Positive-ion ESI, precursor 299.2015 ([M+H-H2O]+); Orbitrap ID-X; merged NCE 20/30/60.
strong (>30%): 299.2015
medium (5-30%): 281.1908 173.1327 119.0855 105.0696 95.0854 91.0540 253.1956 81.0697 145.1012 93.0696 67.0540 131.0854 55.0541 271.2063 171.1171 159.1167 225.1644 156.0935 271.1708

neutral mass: 316.2038
fragments: 281.1908 C20H25O+; 271.2063 C19H27O+; 271.1708 C18H23O2+; 253.1956 C19H25+; 225.1644 C17H21+
neutral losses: H2O (water) to 281.1908, CO (carbon monoxide) to 271.2063, C2H4 (ethylene) to 271.1708, C3H6O2 (C3H6O2 (methyl acetate or propionic acid)) to 225.1644
formula: C20H28O3
rdbe: 7
groups: ketone; alcohol; epoxide
smiles: C1C=C(C)CCC2(C)C(=C)C(=CC(O)C2C)C(=O)C2OC2(C)C1
